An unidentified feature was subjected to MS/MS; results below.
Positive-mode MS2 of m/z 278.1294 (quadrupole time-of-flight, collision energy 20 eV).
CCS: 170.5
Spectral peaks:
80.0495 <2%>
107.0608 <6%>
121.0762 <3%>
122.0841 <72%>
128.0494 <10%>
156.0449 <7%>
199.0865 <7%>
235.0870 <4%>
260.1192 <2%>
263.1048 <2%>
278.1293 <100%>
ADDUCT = [M+H]+
FORMULA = C17H15N3O
SMILES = CN(Cc1ccncc1)C(=O)c1nccc2ccccc12
